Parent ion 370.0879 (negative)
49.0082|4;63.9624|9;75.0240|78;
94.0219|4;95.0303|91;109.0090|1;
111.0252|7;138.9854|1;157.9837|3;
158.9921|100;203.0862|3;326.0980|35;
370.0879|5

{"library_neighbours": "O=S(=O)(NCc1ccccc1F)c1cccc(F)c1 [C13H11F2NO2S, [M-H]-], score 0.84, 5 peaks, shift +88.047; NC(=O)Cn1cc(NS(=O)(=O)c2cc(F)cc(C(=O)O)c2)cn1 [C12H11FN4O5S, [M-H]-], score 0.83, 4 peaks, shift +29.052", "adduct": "[M-H]-", "formula": "C15H18FN3O5S", "neutral_losses": "CO2 (carbon dioxide) to 326.0980", "smiles": "COCCn1nc(C)c(NS(=O)(=O)c2ccc(C(=O)O)c(F)c2)c1C", "instrument": "Orbitrap ID-X, MSn scans merged into one pseudo-MS2", "collision_energy": "NCE 15/20/40/60 merged"}
